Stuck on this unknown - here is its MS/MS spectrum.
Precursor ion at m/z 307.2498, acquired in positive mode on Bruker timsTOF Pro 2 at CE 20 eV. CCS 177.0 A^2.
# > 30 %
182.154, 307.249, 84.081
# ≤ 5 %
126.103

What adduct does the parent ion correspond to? [M+H]+. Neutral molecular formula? C17H30N4O. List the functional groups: alcohol; tertiary amine; pyrrolidine. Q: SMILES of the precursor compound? CCCn1c(C)nnc1CN1CCCC1C1CCCCC1O. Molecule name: 2-{1-[(5-methyl-4-propyl-4H-1,2,4-triazol-3-yl)methyl]pyrrolidin-2-yl}cyclohexan-1-ol.
